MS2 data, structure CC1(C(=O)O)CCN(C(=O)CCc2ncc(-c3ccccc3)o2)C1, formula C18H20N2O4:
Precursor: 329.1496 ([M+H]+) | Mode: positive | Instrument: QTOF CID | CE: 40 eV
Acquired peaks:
[158.061] 100
[200.071] 41
[103.055] 39
[172.077] 7
[117.071] 5
